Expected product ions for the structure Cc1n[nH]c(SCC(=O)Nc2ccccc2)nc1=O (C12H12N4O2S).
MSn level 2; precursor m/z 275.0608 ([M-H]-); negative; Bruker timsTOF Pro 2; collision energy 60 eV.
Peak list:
- [92.0506,55] "C6H6N-"
- [117.0462,1000]
- [142.0089,60] "C4H4N3OS-"
Ion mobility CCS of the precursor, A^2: 159.5
